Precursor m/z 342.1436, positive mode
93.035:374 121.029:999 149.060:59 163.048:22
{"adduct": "[M+H]+", "neutral_mass": "341.1351", "formula": "C16H18F3N3O2", "precursor_ion": "C16H19F3N3O2+", "fragments": "149.060 C9H9O2+; 121.029 C7H5O2+", "groups": "amide, benzene ring, imidazole, trifluoromethyl", "smiles": "CCOc1ccc(C(=O)N(C)Cc2nccn2CC(F)(F)F)cc1", "instrument": "Bruker timsTOF Pro 2", "collision_energy": "60 eV", "ccs": "179.4"}
